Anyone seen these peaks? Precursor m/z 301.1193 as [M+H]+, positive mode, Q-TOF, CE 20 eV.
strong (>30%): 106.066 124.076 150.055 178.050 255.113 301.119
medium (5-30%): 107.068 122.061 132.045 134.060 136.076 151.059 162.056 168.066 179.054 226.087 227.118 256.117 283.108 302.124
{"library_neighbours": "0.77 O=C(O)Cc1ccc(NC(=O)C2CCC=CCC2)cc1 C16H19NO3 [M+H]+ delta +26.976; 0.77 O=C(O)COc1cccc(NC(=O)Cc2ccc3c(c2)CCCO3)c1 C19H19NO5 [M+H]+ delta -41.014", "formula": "C16H16N2O4", "fragments": "255.113 C15H15N2O2+, 150.055 C8H8NO2+, 106.066 C7H8N+", "neutral_losses": "CH2O2 (formic acid (or H2O + CO)) to 255.113", "smiles": "O=C(O)CN(C(=O)c1noc2c1CCCC2)c1ccccc1"}
